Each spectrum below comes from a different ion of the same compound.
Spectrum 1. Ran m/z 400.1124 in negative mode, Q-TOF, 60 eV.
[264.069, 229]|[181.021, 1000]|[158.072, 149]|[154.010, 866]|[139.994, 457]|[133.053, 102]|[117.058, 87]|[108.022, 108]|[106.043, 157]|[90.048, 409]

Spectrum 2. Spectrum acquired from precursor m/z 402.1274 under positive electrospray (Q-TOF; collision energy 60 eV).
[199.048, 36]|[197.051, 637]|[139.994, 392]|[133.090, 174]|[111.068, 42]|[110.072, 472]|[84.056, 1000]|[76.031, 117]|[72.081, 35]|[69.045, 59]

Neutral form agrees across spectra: 401.1197 from 400.1124 as [M-H]-; 401.1201 from 402.1274 as [M+H]+.
1. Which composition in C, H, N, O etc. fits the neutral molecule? C15H23N5O4S2
2. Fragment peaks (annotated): from the [M+H]+ precursor, 111.068 C4H7N4+, 110.072 C5H8N3+, 84.056 C3H6N3+, 76.031 C6H4+, 72.081 C4H10N+
3. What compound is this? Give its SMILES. CCN(CC)S(=O)(=O)c1ccc(S(=O)(=O)NC(C)c2nncn2C)cc1
